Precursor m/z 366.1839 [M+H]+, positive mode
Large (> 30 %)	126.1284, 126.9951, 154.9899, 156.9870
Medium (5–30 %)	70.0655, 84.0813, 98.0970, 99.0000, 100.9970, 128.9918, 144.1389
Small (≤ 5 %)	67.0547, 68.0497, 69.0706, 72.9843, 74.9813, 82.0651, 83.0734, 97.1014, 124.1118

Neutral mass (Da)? 365.1758. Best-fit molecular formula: C20H28ClNO3. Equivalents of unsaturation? 7. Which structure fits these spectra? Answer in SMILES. CCCC1(CO)CCN(C(=O)c2cc(Cl)ccc2OC2CCCC2)C1. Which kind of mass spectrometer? Bruker timsTOF Pro 2. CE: 60 eV. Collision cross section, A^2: 190.2.
